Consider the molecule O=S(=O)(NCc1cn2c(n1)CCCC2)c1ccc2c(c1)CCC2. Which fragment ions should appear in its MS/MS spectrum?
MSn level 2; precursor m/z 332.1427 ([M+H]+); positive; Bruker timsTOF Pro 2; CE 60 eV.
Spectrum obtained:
{80.050, 0.03} {81.045, 0.02}(C4H5N2+) {91.054, 0.03}(C7H7+) {93.057, 0.03}(C6H7N+) {94.053, 0.08}(C5H6N2+) {94.065, 0.02} {107.061, 0.08}(C6H7N2+) {108.081, 0.06} {118.065, 0.04}(C8H8N+) {119.061, 0.02}(C7H7N2+) {120.069, 0.11}(C7H8N2+) {133.076, 0.02}(C8H9N2+) {135.092, 1.00}(C8H11N2+)
